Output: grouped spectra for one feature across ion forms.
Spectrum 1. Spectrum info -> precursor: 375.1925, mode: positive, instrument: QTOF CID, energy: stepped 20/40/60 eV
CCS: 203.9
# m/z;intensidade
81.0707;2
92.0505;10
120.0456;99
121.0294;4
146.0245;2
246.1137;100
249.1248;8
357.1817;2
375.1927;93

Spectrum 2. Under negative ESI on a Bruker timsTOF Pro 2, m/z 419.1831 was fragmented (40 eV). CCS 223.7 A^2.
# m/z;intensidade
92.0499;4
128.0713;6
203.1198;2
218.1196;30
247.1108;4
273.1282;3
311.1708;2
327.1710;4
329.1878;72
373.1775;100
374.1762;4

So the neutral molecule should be 374.1852 from 375.1925 as [M+H]+; 374.1849 from 419.1831 as [M+HCOO]-.
1. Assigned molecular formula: C20H26N2O5
2. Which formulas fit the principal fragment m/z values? from the [M+HCOO]- precursor, 373.1775 C20H25N2O5-, 329.1878 C19H25N2O3-, 247.1108 C13H15N2O3-, 218.1196 C13H16NO2-, 128.0713 C6H10NO2-
3. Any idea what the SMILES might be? CC1CC(C(=O)Nc2ccc(C(=O)N3CCC(C(=O)O)CC3)cc2)CCO1
